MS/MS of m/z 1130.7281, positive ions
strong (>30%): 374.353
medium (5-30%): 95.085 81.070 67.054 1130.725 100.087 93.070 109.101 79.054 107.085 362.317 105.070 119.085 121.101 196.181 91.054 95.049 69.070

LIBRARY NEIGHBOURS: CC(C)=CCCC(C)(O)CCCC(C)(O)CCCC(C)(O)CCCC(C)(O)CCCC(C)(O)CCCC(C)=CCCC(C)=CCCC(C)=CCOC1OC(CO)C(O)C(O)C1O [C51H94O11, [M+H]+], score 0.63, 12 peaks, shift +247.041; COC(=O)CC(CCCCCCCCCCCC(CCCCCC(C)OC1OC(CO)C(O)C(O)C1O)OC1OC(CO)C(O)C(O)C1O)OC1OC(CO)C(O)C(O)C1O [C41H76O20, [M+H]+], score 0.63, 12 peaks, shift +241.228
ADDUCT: [M+H]+
FORMULA: C58H103N3O18
PRECURSOR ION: C58H104N3O18+
DIAGNOSTIC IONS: 69.070 = prenyl cation
NP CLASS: Polyketides; Macrolides
SMILES: CN=C(N)NCCCCCC=C(C)CC(C)C1OC(=O)C(C)C(O)C=CC(C)C(O)CC(O)C(C)C(O)CCC(C)C(O)CC2(O)OC(CC(OC(=O)CC(=O)O)CC(O)CC(O)C(C)C(O)C(C)=CCCC1C)CC(O)C2O
NAME: Guanidylfungin A
REPORTED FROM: Streptomyces hygroscopicus
INSTRUMENT: Orbitrap ID-X
COLLISION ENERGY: merged NCE 20/30/45/60
